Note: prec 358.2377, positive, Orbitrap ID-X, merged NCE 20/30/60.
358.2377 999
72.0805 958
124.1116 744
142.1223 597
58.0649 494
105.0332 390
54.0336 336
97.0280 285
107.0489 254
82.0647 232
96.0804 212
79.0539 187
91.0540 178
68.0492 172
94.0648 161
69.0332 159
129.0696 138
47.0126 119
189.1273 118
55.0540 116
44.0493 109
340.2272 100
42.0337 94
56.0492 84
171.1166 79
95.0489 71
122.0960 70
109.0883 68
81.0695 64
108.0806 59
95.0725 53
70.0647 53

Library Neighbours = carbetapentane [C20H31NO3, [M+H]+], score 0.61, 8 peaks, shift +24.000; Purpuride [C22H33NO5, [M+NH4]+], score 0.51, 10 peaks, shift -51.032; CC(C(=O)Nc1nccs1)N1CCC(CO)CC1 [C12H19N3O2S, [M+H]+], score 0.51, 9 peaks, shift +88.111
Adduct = [M+H]+
Neutral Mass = 357.2304
Formula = C22H31NO3
Smiles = C(O)(C(=O)OCC#CCN(CC)CC)(c1ccccc1)C1CCCCC1
Name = oxybutynin
